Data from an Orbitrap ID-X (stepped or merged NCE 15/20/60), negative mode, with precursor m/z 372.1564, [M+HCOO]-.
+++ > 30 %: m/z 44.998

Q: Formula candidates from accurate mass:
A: C18H21N3O3 (-0.3 ppm), C16H23F2N3S (+0.4 ppm), C13H22ClN7O (+2.3 ppm), C11H18FN9O2 (+4.4 ppm); 17 CHNOPSFCl formulas within 5 ppm
Q: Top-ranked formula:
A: C18H21N3O3
Q: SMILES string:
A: O=C(C1CC(=O)N(c2ccccc2)C1)N1CCN(C2CC2)C(=O)C1
